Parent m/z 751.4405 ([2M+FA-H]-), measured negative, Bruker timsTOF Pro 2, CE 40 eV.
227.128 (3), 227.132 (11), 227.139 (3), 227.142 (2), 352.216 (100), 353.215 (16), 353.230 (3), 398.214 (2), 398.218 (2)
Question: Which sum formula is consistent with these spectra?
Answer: C20H27N5O
Question: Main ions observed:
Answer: 352.216 C20H26N5O-
Question: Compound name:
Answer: 3-cyclohexyl-1-(4-{5H,6H,7H,8H,9H-[1,2,4]triazolo[4,3-a]azepin-3-yl}phenyl)urea
Question: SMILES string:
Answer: c1cc(-c2nnc3n2CCCCC3)ccc1NC(=O)NC1CCCCC1
